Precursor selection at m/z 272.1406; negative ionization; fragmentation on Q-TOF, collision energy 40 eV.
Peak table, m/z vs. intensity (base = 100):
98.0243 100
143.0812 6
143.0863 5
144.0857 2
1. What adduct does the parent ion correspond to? [M-H]-
2. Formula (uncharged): C15H19N3O2
3. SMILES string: CC(=O)NC(Cc1c[nH]c2ccccc12)C(=O)N(C)C
